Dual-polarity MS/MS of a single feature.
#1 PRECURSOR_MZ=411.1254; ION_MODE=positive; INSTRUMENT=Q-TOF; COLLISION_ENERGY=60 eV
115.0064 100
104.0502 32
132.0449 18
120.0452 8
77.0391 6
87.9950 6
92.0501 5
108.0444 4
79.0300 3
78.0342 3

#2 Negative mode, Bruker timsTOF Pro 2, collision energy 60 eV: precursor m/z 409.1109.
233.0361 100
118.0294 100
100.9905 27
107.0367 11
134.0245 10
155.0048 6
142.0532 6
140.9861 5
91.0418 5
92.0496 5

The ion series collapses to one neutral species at 410.1181 from 411.1254 as [M+H]+, 410.1182 from 409.1109 as [M-H]-.
1. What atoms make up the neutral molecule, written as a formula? C18H23ClN4O3S
2. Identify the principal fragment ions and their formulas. from the [M-H]- precursor, 140.9861 C5H2ClN2O-, 118.0294 C7H4NO-, 100.9905 C3H2ClN2-, 92.0496 C6H6N-
3. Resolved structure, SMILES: CN(C1CCCCC1)S(=O)(=O)c1ccc(NC(=O)Cn2cc(Cl)cn2)cc1
